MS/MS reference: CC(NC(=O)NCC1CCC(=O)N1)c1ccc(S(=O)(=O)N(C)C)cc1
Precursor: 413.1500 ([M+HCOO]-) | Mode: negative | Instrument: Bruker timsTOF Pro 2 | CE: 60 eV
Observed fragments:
 mass/charge   norm. int.        label
     113.072          100     C5H9N2O-
     184.043           55   C8H10NO2S-
     111.056           25     C5H7N2O-
     139.994           14
     182.026            6
     118.028            3
     120.045            3
     183.033            3
     183.038            3
     108.011            2     C5H2NO2-
